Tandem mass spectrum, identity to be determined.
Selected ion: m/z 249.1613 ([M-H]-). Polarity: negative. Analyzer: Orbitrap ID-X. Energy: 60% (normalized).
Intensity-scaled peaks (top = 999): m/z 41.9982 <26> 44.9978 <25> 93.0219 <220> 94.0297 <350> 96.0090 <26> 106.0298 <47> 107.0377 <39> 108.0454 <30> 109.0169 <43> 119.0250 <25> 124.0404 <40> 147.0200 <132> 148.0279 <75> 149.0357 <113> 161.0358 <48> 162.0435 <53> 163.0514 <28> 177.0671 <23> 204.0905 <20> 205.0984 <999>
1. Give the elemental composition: C14H22N2O2
2. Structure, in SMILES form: c1ncc(C(=O)N(CC(C)C)CC(C)C)cc1O
